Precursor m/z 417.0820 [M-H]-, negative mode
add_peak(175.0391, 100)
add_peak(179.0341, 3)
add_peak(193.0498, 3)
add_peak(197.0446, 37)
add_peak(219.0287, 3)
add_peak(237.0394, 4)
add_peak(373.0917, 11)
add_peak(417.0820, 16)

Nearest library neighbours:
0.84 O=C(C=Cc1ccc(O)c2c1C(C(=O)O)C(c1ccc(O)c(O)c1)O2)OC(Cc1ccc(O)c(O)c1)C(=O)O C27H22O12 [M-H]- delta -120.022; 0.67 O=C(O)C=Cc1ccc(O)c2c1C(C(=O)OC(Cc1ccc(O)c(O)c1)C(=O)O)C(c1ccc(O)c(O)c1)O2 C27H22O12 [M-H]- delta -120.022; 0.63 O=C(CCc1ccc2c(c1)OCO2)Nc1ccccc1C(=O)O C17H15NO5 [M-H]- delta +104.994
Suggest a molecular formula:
C20H18O10
The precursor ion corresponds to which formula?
C20H17O10-
Chemical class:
Phenylpropanoids and polyketides / Cinnamic acids and derivatives
Assign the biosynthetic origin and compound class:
Shikimates and Phenylpropanoids; Phenylpropanoids (C6-C3); Cinnamic acids and derivatives
Output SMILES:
O=C(O)Cc1c(C=CC(=O)OC(Cc2ccc(O)c(O)c2)C(=O)O)ccc(O)c1O
Name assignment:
Salvianolic acid D
What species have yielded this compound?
Salvia miltiorrhiza, Salvia chinensis, Salvia officinalis
Instrument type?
Orbitrap ID-X
Collision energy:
NCE 20%
